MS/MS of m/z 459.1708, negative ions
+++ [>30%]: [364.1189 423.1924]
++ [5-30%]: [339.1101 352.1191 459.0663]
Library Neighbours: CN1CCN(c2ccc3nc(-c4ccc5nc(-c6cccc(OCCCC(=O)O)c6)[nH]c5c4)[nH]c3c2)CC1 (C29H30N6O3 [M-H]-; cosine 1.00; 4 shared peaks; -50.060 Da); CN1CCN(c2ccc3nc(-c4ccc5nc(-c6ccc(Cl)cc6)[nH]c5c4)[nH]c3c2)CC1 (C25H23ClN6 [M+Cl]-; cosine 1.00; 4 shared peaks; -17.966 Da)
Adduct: [M+Cl]-
Candidate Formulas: C25H24N6O (+0.6 ppm), C19H34FO7P (-2.9 ppm), C21H32N2O5S (-4.2 ppm); 63 CHNOPSFCl formulas within 5 ppm
Formula: C25H24N6O
Groups: phenol, tertiary amine, aniline nitrogen, benzene ring, piperazine, imidazole
Name: meta-Hoechst
Smiles: c12ccc(-c3nc4ccc(N5CCN(C)CC5)cc4[nH]3)cc1[nH]c(-c1cccc(O)c1)n2
Instrument: Orbitrap ID-X, MSn scans merged into one pseudo-MS2
Collision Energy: stepped or merged NCE 15/20/40/60
